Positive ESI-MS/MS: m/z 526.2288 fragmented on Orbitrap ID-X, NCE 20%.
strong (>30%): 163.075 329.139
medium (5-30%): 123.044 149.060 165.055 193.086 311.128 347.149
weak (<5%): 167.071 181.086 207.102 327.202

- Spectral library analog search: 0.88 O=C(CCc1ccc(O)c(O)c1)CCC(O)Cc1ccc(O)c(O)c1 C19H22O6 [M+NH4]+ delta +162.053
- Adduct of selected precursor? [M+NH4]+
- What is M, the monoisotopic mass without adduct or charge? 508.1945
- Which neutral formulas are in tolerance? C13H30ClF5N8O5 (+0.4 ppm), C25H32O11 (+1.0 ppm), C23H28N10S2 (+2.0 ppm), C14H31ClF6N8OS (+3.0 ppm), C15H34Cl2N8O7 (+4.4 ppm); 186 CHNOPSFCl formulas within 5 ppm
- Best-fit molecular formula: C25H32O11
- Note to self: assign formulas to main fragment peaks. 329.139 C19H21O5+; 311.128 C19H19O4+; 165.055 C9H9O3+; 163.075 C10H11O2+; 149.060 C9H9O2+
- Putative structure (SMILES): O=C(CCc1ccc(O)c(O)c1)CC(CCc1ccc(O)c(O)c1)OC1OC(CO)C(O)C(O)C1O
- Identify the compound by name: Hirsutanonol5-O-glucoside
- Natural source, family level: Betulaceae
